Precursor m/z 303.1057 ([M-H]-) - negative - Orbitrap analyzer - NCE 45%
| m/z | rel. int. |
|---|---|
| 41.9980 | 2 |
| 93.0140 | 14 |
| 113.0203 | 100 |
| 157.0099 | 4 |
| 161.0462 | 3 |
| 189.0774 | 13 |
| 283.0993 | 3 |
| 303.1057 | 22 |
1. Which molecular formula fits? C15H14F2N4O
2. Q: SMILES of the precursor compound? O=C(Nc1cnc(N2CCCC2)nc1)c1cc(F)cc(F)c1
3. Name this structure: 3,5-DIFLUORO-N-[2-(PYRROLIDIN-1-YL)PYRIMIDIN-5-YL]BENZAMIDE
